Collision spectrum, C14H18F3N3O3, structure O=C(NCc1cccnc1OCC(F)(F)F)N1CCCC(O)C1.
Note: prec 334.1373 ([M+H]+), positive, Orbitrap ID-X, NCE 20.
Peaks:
84.081 / 41 "C5H10N+", 102.091 / 100 "C5H12NO+", 128.071 / 25 "C6H10NO2+", 146.081 / 3, 190.048 / 15 "C8H7F3NO+", 207.074 / 16 "C8H10F3N2O+", 273.122 / 3, 334.138 / 27 "C14H19F3N3O3+"
